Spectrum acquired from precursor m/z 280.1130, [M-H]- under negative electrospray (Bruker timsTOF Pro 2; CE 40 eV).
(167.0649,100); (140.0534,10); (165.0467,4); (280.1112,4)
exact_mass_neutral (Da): 281.1198. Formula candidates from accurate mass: C13H19N3O2S (+1.7 ppm), C11H21FNO4P (+3.7 ppm), C18H16FNO (-4.7 ppm), C15H20ClNO2 (+7.2 ppm); 20 CHNOPSFCl formulas within 10 ppm. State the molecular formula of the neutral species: C13H19N3O2S. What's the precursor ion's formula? C13H18N3O2S-. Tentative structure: CC1CCc2nc(NC(=O)N3CCC(O)C3)sc2C1.
